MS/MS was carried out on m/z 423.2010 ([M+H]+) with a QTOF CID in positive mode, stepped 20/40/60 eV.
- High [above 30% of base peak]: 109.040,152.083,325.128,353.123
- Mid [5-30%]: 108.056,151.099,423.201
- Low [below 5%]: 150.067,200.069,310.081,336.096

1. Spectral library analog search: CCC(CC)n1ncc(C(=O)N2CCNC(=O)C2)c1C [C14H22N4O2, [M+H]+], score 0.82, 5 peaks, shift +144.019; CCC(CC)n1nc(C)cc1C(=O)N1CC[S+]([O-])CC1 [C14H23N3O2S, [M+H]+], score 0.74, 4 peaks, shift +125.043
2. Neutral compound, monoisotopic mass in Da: 422.1930
3. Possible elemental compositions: C22H30O8 (-0.8 ppm), C21H25F3N4O2 (+1.8 ppm), C21H34ClF2O2P (-3.7 ppm), C20H29F3O6 (+5.0 ppm), C21H31FN4S2 (-8.7 ppm); 132 CHNOPSFCl formulas within 10 ppm
4. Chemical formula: C21H25F3N4O2
5. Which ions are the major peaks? 353.123 C16H16F3N4O2+, 336.096 C16H13F3N3O2+, 325.128 C15H16F3N4O+, 200.069 C10H9F3N+, 108.056 C5H6N3+
6. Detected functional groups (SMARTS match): amide, lactam, benzene ring, piperazine, pyrazole, trifluoromethyl
7. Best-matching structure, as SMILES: CCC(CC)n1nc(C)cc1C(=O)N1CCNC(=O)C1c1ccc(C(F)(F)F)cc1
